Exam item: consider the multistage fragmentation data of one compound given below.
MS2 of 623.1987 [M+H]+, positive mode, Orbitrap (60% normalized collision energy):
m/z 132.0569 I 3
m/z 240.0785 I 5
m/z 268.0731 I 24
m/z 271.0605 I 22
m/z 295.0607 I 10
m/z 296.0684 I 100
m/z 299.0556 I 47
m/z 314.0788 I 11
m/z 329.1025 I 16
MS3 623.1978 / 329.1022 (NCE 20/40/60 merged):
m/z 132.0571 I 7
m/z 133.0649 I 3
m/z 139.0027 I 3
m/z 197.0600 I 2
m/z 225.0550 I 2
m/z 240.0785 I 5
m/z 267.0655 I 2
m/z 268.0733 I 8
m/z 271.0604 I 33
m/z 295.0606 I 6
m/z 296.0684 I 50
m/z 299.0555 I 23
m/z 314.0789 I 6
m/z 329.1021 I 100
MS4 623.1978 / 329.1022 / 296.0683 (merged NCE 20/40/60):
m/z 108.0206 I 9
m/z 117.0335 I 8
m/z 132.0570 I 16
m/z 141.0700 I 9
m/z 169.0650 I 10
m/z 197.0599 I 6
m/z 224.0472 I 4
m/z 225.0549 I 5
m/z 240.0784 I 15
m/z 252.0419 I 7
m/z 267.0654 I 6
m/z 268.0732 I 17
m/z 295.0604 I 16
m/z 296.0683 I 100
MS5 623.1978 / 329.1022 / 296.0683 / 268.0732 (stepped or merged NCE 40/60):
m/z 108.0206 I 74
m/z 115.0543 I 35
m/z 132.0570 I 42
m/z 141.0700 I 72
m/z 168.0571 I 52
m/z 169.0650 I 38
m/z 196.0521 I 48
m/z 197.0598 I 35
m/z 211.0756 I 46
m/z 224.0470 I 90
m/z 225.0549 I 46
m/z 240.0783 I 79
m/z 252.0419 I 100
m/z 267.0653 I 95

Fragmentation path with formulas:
C29H35O15+, minus C11H18O9 gives C18H17O6+, minus CH5O gives C17H12O5+, minus CO gives C16H12O4+
1. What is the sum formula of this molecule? C29H34O15
2. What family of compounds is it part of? Phenylpropanoids and polyketides > Isoflavonoids > Isoflavonoid O-glycosides
3. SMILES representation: O(C)c1ccc(-c2coc3c(OC)c(OC)cc(OC4OC(CO)C(O)C(O)C4OC4OCC(O)C(O)C4O)c3c2=O)cc1
